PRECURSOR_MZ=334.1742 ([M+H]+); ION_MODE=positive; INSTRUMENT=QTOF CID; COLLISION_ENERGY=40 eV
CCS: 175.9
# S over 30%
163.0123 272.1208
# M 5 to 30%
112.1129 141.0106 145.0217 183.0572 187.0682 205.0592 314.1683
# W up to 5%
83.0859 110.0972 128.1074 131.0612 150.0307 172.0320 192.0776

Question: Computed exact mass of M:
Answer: 333.1664
Question: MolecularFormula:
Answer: C15H22F3N3O2
Question: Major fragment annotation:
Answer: 314.1683 C15H22F2N3O2+, 272.1208 C12H16F2N3O2+, 205.0592 C8H8F3N2O+, 163.0123 C5H2F3N2O+, 112.1129 C7H14N+
Question: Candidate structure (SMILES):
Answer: CC(C)n1ncc(C(=O)N2CCC(C)(CO)CC2)c1C(F)(F)F
